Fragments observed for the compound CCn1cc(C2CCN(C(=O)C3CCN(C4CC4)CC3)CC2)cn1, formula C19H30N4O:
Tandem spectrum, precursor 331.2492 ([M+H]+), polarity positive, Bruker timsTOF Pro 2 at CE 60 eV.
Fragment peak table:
major: m/z 79.055,80.049,82.066,84.081,94.065,96.081,109.076,118.065,122.097,124.112,134.097,152.107
Ion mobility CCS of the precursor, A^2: 188.6
